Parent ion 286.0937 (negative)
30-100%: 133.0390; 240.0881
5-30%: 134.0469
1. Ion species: [M+HCOO]-
2. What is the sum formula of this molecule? C12H11N5O
3. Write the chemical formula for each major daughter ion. 240.0881 C12H10N5O-, 134.0469 C5H4N5-, 133.0390 C5H3N5-
4. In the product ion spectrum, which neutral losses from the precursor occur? CH2O2 (formic acid from the adduct) to 240.0881
5. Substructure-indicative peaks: 134.0469 = deprotonated adenine
6. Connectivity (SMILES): Oc1cccc(CNc2ncnc3nc[nH]c23)c1
7. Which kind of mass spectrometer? Orbitrap ID-X
8. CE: NCE 15/20/60 merged
